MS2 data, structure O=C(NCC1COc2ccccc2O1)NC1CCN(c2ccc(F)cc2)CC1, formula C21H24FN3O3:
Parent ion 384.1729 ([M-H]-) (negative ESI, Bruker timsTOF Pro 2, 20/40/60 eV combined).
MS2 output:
109.030  100
109.026  24
164.076  15 "C9H9FN2-"
108.021  11
108.025  10 "C6H3FN-"
110.038  10
164.071  8 "C9H10NO2-"
